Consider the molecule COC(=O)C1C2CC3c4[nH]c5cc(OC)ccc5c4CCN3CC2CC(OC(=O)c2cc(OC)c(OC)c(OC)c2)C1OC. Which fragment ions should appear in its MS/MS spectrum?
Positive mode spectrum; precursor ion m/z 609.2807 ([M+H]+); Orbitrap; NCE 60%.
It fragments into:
79.0541 6, 109.0647 4, 122.0364 4, 124.0518 5
130.0651 4, 131.0729 11, 139.0752 11, 143.0729 12
144.0807 4, 147.0804 4, 148.0755 3, 152.0466 16
159.0678 24, 160.0757 8, 167.0703 9, 174.0914 100
185.0816 5, 186.0914 4, 192.1018 4, 195.0652 79
